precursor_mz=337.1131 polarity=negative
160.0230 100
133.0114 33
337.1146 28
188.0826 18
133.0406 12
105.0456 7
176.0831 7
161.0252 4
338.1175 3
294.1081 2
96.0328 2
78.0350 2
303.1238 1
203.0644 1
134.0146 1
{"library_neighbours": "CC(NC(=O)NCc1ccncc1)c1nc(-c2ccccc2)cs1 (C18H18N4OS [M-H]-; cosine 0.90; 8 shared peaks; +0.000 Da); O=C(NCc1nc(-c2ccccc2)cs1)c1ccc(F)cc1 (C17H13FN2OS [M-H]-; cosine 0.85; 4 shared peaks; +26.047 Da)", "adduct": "[M-H]-", "formula": "C18H18N4OS", "fragments": "176.0831 C9H10N3O-; 160.0230 C9H6NS-; 133.0406 C7H5N2O-; 105.0456 C6H5N2-", "groups": "urea, benzene ring, pyridine, thiazole", "name": "3-[1-(4-phenyl-1,3-thiazol-2-yl)ethyl]-1-[(pyridin-3-yl)methyl]urea", "smiles": "CC(NC(=O)NCc1cccnc1)c1nc(-c2ccccc2)cs1", "instrument": "Bruker timsTOF Pro 2", "collision_energy": "20/40/60 eV combined", "ccs": "181.2"}
